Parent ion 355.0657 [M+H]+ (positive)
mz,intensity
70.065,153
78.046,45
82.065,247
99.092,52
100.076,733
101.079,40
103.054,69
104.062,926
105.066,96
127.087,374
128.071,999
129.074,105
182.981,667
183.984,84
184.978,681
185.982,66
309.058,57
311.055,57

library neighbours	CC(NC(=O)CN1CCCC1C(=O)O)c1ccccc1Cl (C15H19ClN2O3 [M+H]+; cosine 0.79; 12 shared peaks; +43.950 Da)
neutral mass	354.0579
formula	C15H19BrN2O3
diagnostic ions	70.065 = pyrrolinium (proline/pyrrolidine immonium)
groups	carboxylic acid; amide; tertiary amine; benzene ring; pyrrolidine; aryl bromide
name	1-({[1-(4-bromophenyl)ethyl]carbamoyl}methyl)pyrrolidine-2-carboxylic acid
smiles	CC(NC(=O)CN1CCCC1C(=O)O)c1ccc(Br)cc1
instrument	Bruker timsTOF Pro 2
collision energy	40 eV
ccs	180.2
